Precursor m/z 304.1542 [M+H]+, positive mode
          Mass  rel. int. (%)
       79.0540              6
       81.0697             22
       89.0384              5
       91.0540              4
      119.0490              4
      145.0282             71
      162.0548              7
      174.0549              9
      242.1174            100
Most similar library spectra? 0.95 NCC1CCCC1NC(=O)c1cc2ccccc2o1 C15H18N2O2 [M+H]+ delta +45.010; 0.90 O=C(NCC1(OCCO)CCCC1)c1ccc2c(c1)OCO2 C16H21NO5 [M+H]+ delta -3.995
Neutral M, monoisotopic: 303.1471
Which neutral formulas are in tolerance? C17H21NO4 (-0.4 ppm), C10H18F5N5 (-4.3 ppm), C18H17N5 (-4.9 ppm); 14 CHNOPSFCl formulas within 5 ppm
Best-fit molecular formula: C17H21NO4
Structure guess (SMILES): O=C(NCC1(OCCO)CCCC1)c1cc2ccccc2o1
Instrument: Orbitrap ID-X
CE: merged NCE 15/20/60
